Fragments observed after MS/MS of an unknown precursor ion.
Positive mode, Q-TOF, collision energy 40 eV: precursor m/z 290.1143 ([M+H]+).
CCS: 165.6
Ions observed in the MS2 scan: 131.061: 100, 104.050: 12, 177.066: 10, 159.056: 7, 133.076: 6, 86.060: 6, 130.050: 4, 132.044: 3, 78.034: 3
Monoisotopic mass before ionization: 289.1063
What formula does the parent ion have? C14H16N3O4+
Annotated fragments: 159.056 C9H7N2O+; 133.076 C8H9N2+; 131.061 C8H7N2+; 130.050 C5H8NO3+; 86.060 C4H8NO+
Annotate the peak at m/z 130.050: C5H8NO3+
Which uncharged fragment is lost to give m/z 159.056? C5H9NO3
Based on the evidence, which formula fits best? C14H15N3O4
Ring/double-bond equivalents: 9
Present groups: carboxylic acid, amide, pyridine, morpholine, pyrazole
What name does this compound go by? 4-(2-{pyrazolo[1,5-a]pyridin-3-yl}acetyl)morpholine-3-carboxylic acid
Predicted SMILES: O=C(O)C1COCCN1C(=O)Cc1cnn2ccccc12
